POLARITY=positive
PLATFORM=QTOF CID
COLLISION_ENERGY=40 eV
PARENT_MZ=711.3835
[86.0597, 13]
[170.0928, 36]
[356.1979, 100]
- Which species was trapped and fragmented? [2M+H]+
- What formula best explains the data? C20H25N3O3
- Can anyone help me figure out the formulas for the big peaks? 356.1979 C20H26N3O3+, 170.0928 C7H12N3O2+, 86.0597 C4H8NO+
- List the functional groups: amide; alcohol; benzene ring; pyrrolidine
- Putative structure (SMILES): Cc1nnc(C2CC(O)CN2C(=O)CC=Cc2ccc(C(C)C)cc2)o1
